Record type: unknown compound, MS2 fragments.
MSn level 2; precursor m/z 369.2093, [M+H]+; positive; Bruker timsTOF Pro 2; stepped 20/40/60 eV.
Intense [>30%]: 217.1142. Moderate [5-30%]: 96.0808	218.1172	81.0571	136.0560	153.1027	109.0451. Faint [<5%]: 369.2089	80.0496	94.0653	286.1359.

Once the [M+H]+ adduct is accounted for, M = 369.2093 - 1.0073 = 368.2020 Da.
Taking C21H25FN4O from the 48 candidates at 10 ppm (+2.1 ppm error, RDBE 11).
How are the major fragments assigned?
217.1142 C13H14FN2+, loss of C8H12N2O
153.1027 C8H13N2O+, loss of C13H13FN2
109.0451 C7H6F+, loss of C14H20N4O; fluorobenzyl
96.0808 C6H10N+, loss of C15H16FN3O
80.0496 C5H6N+, loss of C16H20FN3O
Product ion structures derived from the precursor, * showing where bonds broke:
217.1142 *C(c1nccn1-c1ccc(F)cc1)C(*)(C)C
96.0808 *CN(C)CCC#C
80.0496 *N(C)CCC#C
Structure: C#CCCN(C)CC(=O)N1CC(C)(C)C1c1nccn1-c1ccc(F)cc1 (C21H25FN4O).
